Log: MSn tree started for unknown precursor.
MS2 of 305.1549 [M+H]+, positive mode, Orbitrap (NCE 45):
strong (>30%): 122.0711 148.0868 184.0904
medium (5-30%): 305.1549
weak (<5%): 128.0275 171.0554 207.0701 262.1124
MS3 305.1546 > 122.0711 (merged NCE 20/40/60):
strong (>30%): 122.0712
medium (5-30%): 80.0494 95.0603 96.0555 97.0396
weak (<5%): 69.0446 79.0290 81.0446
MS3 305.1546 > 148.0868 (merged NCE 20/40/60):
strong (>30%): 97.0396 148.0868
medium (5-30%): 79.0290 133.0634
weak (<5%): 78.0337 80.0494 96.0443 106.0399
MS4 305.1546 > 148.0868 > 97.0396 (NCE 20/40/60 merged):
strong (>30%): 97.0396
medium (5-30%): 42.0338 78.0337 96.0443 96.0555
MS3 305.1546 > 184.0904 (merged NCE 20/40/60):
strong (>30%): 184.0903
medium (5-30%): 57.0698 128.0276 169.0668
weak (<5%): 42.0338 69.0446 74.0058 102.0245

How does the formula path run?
C14H21N6S+ -(C8H13N3S)-> C6H8N3+
C14H21N6S+ -(C6H11N3S)-> C8H10N3+
C14H21N6S+ -(C6H7N3)-> C8H14N3S+
Question: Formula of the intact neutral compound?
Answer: C14H20N6S
Question: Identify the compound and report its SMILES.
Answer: c1(N2CCN(c3ncccn3)CC2)nnc(C(C)(C)C)s1
